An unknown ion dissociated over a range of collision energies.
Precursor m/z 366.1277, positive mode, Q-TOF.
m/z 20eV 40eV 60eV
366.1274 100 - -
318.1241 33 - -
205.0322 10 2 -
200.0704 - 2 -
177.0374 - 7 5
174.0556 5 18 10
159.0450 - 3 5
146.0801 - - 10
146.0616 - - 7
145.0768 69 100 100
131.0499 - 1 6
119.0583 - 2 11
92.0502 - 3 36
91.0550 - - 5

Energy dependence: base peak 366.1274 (C20H20N3O2S+) at low CE -> 145.0768 (C9H9N2+) at high CE.
1. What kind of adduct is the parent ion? [M+H]+
2. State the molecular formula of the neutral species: C20H19N3O2S
3. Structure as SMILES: CSCc1c(C(=O)NC(C)c2nc3ccccc3[nH]2)oc2ccccc12
